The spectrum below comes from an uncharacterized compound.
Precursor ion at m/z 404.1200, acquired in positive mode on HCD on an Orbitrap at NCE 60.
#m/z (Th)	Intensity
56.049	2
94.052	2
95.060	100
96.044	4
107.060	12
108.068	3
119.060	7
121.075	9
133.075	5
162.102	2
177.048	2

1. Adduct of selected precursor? [M+H]+
2. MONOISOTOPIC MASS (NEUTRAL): 403.1137
3. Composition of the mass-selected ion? C18H22N5O2S2+
4. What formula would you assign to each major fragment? 121.075 C7H9N2+, 107.060 C6H7N2+, 95.060 C5H7N2+
5. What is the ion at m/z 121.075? C7H9N2+
6. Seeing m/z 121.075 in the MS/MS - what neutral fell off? C11H13N3O2S2
7. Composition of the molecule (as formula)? C18H21N5O2S2
8. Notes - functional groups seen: aniline nitrogen, sulfonamide, pyridine, piperazine, thiophene, pyrazole
9. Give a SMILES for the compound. C1CN(c2ccccn2)CCN1S(=O)(=O)c1cc(-c2ccnn2CC)cs1
10. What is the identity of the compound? 1-{[4-(1-ETHYL-1H-PYRAZOL-5-YL)THIOPHEN-2-YL]SULFONYL}-4-(PYRIDIN-2-YL)PIPERAZINE
